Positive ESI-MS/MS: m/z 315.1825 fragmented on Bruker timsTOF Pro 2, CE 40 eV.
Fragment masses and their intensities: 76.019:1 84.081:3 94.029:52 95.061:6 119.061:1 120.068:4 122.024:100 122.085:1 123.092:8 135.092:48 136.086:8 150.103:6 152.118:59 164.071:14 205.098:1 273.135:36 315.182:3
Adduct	[M+H]+
Formula	C17H22N4O2
Smiles	CC(C)Oc1cncc(C(=O)N2CCCC(c3ncc[nH]3)C2)c1
